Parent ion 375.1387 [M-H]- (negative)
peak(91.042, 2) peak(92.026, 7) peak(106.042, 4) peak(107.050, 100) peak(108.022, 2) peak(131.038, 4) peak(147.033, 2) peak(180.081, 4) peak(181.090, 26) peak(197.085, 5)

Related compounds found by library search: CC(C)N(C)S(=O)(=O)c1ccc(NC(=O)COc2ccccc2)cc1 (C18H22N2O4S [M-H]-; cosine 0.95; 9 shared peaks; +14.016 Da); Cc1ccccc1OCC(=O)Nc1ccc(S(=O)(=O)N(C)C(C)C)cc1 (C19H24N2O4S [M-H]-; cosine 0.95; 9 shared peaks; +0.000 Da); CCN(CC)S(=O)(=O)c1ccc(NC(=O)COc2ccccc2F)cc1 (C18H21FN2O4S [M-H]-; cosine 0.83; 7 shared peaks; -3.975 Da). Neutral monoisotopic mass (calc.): 376.1457. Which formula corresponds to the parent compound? C19H24N2O4S. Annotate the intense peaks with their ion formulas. 180.081 C13H10N-; 131.038 C8H5NO-; 107.050 C7H7O-; 106.042 C7H6O-; 92.026 C6H4O-. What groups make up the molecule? amide, sulfonamide, benzene ring. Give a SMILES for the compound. Cc1cccc(OCC(=O)Nc2ccc(S(=O)(=O)N(C)C(C)C)cc2)c1. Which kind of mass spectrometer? Bruker timsTOF Pro 2. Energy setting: 60 eV. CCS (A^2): 208.2.
